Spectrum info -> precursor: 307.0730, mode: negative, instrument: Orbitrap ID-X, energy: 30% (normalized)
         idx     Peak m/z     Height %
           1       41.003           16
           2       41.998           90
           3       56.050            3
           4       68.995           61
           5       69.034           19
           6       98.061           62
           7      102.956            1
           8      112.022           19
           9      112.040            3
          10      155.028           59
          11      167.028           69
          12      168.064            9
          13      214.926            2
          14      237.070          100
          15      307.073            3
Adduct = [M-H]-
Formula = C12H15F3N2O2S
Groups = alcohol; urea; piperidine; thiophene; trifluoromethyl
Smiles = Cc1cscc1NC(=O)N1CCC(O)(C(F)(F)F)CC1
